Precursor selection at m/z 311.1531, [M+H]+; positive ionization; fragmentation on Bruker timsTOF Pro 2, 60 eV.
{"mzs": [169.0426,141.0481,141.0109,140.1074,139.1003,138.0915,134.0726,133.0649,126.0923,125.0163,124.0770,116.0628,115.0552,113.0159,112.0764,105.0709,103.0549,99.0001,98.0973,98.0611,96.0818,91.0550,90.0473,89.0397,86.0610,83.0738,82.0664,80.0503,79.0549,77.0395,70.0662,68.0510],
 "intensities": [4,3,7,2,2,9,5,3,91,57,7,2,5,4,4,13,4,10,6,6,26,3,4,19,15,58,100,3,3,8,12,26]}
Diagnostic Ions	125.0163 = chlorobenzyl; 70.0662 = pyrrolinium (proline/pyrrolidine immonium)
Formula	C16H23ClN2O2
Smiles	CNCC1CCN(C(=O)C(C)Oc2ccc(Cl)cc2C)C1
